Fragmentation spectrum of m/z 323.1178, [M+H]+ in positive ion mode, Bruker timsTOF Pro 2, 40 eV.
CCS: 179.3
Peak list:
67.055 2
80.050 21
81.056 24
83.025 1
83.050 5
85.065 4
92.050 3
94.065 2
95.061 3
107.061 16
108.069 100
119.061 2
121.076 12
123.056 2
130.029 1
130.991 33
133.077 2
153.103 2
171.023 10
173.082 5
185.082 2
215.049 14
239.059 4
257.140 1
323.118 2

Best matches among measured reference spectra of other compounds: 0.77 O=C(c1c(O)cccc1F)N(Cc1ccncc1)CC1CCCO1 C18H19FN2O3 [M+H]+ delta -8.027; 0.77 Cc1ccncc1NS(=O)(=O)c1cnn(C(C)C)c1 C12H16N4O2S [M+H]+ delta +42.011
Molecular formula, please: C14H18N4O3S
Formula, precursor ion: C14H19N4O3S+
Key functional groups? sulfonamide, pyridine, pyrazole
What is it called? N-(6-methylpyridin-2-yl)-1-(oxan-4-yl)-1H-pyrazole-4-sulfonamide
Structure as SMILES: c1cc(C)nc(NS(=O)(=O)c2cnn(C3CCOCC3)c2)c1
